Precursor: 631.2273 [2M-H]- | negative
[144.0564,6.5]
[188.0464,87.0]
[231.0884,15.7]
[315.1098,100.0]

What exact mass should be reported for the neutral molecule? 316.1172
What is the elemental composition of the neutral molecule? C15H16N4O4
Proposed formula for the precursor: C30H31N8O8-
functional_groups: carboxylic acid; amide; benzene ring; morpholine
Best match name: 2-{4-[4-(1H-1,2,4-triazol-1-yl)benzoyl]morpholin-2-yl}acetic acid
Connectivity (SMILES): n1cnn(-c2ccc(C(=O)N3CCOC(CC(=O)O)C3)cc2)c1
Instrument: Bruker timsTOF Pro 2
Which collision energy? 40 eV
CCS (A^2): 231.2
